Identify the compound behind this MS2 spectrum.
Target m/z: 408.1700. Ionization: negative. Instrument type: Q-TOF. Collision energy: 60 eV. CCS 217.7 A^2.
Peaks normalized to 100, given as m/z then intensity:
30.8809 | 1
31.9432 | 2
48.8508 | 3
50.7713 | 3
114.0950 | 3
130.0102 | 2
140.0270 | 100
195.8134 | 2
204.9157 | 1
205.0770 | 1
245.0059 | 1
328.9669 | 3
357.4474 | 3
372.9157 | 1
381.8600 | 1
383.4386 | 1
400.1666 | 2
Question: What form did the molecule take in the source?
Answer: [M+HCOO]-
Question: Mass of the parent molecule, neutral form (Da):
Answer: 363.1714
Question: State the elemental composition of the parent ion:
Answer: C20H27ClN3O4-
Question: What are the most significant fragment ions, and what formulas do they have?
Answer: 140.0270 C7H7ClN-
Question: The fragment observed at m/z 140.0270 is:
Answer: C7H7ClN-
Question: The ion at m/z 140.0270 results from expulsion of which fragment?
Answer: C13H20N2O4
Question: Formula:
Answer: C19H26ClN3O2
Question: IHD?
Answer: 8
Question: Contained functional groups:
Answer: aniline nitrogen, urea, benzene ring, pyrrolidine, aryl chloride
Question: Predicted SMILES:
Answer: Clc1cccc(N2CCC(NC(=O)NCC3CCOC3C(=C)C)C2)c1
Question: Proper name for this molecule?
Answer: 1-[1-(3-chlorophenyl)pyrrolidin-3-yl]-3-{[2-(prop-1-en-2-yl)oxolan-3-yl]methyl}urea
